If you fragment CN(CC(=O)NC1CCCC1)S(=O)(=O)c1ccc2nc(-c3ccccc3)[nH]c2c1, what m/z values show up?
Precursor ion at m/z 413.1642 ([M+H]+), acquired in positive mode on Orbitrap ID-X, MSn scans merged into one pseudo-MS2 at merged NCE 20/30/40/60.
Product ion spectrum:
STRONG (above 30% of base peak):
275.048 / 194.084 / 221.082 / 257.038 [C13H9N2O2S+]
MEDIUM (5-30%):
211.087 / 413.164 [C21H25N4O3S+] / 193.076 [C13H9N2+] / 166.065 / 44.049 [C2H6N+] / 300.080 [C15H14N3O2S+] / 63.023 / 195.092 [C13H11N2+]
